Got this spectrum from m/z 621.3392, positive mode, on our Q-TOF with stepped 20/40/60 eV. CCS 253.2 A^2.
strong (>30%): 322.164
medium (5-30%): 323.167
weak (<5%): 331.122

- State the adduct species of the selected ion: [2M+Na]+
- Anyone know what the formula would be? C16H21N5O
